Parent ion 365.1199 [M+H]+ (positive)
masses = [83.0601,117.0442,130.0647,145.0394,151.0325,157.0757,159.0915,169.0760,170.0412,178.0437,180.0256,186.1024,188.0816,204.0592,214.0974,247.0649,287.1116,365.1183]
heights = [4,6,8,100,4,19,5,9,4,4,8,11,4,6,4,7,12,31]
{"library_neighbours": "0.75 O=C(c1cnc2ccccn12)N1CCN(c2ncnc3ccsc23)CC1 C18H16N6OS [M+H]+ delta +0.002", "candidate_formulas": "C19H18F2O5 (+1.1 ppm), C20H14F2N4O (-2.6 ppm), C22H18ClFN2 (-4.5 ppm), C16H26Cl2N2OS (-4.6 ppm); 59 CHNOPSFCl formulas within 5 ppm", "formula": "C20H14F2N4O", "precursor_ion": "C20H15F2N4O+", "fragments": "186.1024 C11H12N3+; 169.0760 C11H9N2+; 157.0757 C10H9N2+", "smiles": "c1cccc(-n2ncc3c2CN(C(=O)c2cc4c(F)ccc(F)c4[nH]2)C3)c1", "instrument": "Orbitrap ID-X", "collision_energy": "stepped or merged NCE 20/45/60"}
